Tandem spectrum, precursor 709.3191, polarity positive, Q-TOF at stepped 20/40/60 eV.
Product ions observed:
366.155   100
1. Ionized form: [2M+Na]+
2. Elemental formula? C17H21N5O3
